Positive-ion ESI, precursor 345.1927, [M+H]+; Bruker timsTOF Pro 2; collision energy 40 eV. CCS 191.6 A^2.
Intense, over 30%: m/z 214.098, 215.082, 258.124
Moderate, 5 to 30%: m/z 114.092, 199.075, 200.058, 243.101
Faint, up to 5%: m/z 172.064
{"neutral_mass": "344.1848", "precursor_ion": "C18H25N4O3+", "fragments": "258.124 C14H16N3O2+; 215.082 C12H11N2O2+; 214.098 C12H12N3O+; 200.058 C11H8N2O2+; 114.092 C6H12NO+", "neutral_losses": "C4H9NO (morpholine) to 258.124", "formula": "C18H24N4O3", "rdbe": "9", "groups": "amide; methoxy; tertiary amine; benzene ring; morpholine; pyrazole", "smiles": "C(=O)(NCCN1CCOCC1)c1ccn(-c2cc(C)ccc2OC)n1"}
